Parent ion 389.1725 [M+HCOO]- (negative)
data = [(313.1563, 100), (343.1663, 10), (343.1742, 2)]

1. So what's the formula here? C19H24N2O4
2. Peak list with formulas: 343.1663 C19H23N2O4-, 313.1563 C18H21N2O3-
3. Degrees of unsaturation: 9
4. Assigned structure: COc1ccc(CNC(=O)NC(C)(CO)c2ccccc2)cc1OC
5. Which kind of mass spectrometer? Bruker timsTOF Pro 2
6. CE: 20 eV
7. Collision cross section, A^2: 194.3
